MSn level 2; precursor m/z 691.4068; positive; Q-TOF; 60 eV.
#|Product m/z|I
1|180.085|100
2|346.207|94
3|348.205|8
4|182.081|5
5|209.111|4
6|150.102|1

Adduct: [2M+H]+
Formula: C18H27N5S
Smiles: Cc1nnc2n1CC(CNCc1csc(C3CCCCC3)n1)CC2
